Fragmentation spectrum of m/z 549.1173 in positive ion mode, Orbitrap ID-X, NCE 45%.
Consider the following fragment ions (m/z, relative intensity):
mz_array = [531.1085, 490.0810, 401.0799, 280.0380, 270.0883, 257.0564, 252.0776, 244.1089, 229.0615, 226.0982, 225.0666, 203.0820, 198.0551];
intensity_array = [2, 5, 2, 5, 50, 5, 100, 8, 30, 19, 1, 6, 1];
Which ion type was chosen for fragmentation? [M+H]+
Molecular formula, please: C23H16F8N4O3
2D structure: CNC(=O)c1cc(Oc2ccc(NC(=O)Nc3cc(C(F)(C(F)(F)F)C(F)(F)F)ccc3F)cc2)ccn1
Compound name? APS6-45
